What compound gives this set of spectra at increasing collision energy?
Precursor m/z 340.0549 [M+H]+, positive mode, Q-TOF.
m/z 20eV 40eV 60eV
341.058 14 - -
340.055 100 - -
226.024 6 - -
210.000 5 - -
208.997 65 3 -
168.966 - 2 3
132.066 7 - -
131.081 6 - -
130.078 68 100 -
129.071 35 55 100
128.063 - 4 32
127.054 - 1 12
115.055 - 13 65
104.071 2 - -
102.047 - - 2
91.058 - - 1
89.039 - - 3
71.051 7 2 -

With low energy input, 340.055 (C15H19BrNO3+) is the prominent product ion; with high energy input, 129.071 (C10H9+) is.
FORMULA	C15H18BrNO3
SMILES	O=C(NC1CC(c2ccc(Br)cc2)C1)C1(O)CCOC1
